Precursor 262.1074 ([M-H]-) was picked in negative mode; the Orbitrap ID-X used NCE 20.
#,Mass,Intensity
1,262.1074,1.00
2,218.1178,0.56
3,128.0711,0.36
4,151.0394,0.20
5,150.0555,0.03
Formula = C14H17NO4
Smiles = Cc1ccc(O)c(C(=O)N2CCC(C(=O)O)CC2)c1
